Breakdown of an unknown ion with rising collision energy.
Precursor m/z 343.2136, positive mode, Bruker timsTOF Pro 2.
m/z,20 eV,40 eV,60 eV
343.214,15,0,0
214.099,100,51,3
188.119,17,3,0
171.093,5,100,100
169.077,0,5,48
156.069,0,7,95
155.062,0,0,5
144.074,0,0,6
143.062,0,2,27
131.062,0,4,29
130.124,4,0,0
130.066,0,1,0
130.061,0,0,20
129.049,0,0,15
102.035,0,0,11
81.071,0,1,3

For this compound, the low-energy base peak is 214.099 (C12H12N3O+) and the high-energy base peak is 171.093 (C11H11N2+).
Question: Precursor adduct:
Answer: [M+H]+
Question: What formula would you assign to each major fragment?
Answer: 214.099 C12H12N3O+, 188.119 C11H14N3+, 171.093 C11H11N2+, 169.077 C11H9N2+, 156.069 C10H8N2+, 143.062 C9H7N2+, 131.062 C8H7N2+, 102.035 C7H4N+
Question: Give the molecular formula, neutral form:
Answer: C19H26N4O2
Question: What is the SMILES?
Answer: COCC1(CNC(=O)NCc2nc3ccccc3n2C2CC2)CCC1
